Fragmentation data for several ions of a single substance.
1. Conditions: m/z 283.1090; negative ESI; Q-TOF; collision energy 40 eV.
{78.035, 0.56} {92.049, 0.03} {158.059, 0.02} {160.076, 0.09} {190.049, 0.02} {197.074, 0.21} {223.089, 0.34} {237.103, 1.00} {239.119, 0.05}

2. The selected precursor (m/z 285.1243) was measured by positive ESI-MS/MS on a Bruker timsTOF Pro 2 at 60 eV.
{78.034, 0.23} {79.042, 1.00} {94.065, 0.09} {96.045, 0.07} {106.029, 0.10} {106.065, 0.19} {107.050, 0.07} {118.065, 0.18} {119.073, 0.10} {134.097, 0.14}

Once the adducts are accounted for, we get 284.1163 from 283.1090 as [M-H]-, 284.1170 from 285.1243 as [M+H]+.
Elemental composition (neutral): C16H16N2O3. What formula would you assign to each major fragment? from the [M-H]- precursor, 237.103 C15H13N2O-, 223.089 C14H11N2O-, 197.074 C12H9N2O-, 160.076 C10H10NO-, 78.035 C5H4N-. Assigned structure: CC(C)(C(=O)O)c1ccc(NC(=O)c2ccncc2)cc1.
